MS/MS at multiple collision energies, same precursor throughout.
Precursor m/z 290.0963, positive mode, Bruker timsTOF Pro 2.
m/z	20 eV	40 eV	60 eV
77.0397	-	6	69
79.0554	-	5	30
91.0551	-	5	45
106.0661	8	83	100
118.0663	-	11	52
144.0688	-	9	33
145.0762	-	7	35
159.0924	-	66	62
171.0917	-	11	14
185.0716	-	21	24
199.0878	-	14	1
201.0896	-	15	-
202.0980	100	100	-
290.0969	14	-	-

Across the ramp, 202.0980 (C11H12N3O+) is the base peak at the low end and 106.0661 (C7H8N+) at the high end.
Precursor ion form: [M+H]+. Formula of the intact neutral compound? C14H15N3O2S. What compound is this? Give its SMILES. CSCC(=O)Nc1ccc(Oc2ncccn2)cc1C. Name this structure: N-[2-methyl-4-(pyrimidin-2-yloxy)phenyl]-2-(methylsulfanyl)acetamide.
